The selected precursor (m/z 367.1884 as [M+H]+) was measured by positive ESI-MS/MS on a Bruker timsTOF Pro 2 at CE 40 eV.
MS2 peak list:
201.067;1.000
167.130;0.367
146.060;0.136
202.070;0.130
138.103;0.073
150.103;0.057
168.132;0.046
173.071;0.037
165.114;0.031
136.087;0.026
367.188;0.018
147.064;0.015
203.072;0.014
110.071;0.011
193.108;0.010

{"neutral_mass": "366.1804", "precursor_ion": "C19H23N6O2+", "fragments": "201.067 C11H9N2O2+; 173.071 C10H9N2O+; 167.130 C8H15N4+; 150.103 C8H12N3+; 138.103 C7H12N3+", "formula": "C19H22N6O2", "rdbe": "12", "groups": "amide; methoxy; benzene ring; piperidine; pyrazole", "smiles": "COc1ccc(-c2cc(C(=O)N3CCCC(c4n[nH]c(C)n4)C3)[nH]n2)cc1"}
